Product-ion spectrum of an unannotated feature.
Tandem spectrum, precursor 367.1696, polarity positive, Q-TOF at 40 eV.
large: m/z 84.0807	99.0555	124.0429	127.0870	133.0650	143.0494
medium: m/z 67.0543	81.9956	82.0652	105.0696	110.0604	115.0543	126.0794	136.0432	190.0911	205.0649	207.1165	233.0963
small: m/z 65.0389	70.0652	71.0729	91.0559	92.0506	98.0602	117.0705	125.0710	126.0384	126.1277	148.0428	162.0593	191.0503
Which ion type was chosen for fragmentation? [M+H]+. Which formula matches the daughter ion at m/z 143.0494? C10H7O+. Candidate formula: C18H26N2O4S. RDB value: 7. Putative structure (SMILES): CCCS(=O)(=O)NC1CCN(C(=O)C2(O)Cc3ccccc3C2)CC1.
